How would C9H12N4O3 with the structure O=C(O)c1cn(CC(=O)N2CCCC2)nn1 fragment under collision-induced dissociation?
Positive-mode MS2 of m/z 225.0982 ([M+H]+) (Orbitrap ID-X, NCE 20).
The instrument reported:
strong (>30%): 112.0756 [C6H10NO+] 179.0816 225.0982 [C9H13N4O3+]
medium (5-30%): 70.0650 [C4H8N+] 84.0807 [C5H10N+] 151.0866
